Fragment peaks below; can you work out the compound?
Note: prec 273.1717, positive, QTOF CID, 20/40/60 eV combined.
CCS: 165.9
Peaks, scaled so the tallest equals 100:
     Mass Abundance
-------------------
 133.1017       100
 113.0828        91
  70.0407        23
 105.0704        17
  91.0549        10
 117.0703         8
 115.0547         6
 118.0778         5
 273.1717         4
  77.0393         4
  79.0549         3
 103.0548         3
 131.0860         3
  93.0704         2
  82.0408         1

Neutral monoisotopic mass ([M+H]+): 273.1717 - 1.0073 = 272.1644 Da
Taking C15H20N4O from the 11 candidates at 10 ppm (+2.6 ppm error, RDBE 8).
Major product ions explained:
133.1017 C10H13+, loss of C5H8N4O
118.0778 C9H10+, loss of C6H11N4O
117.0703 C9H9+, loss of C6H12N4O
115.0547 C9H7+, loss of C6H14N4O
113.0828 C4H9N4+, loss of C11H12O
105.0704 C8H9+, loss of C7H12N4O
91.0549 C7H7+, loss of C8H14N4O; benzyl/tropylium
77.0393 C6H5+, loss of C9H16N4O; phenyl
70.0407 C2H4N3+, loss of C13H17NO
Substructure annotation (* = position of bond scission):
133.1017 *Cc1c(C)cc(C)cc1C
118.0778 *c1c(C)cc(C)cc1C
117.0703 *c1c(C)cc(C)cc1C
113.0828 *N(C)Cc1nnc[nH]1
All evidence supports C15H20N4O with the connectivity Cc1cc(C)c(CC(=O)N(C)Cc2nnc[nH]2)c(C)c1.
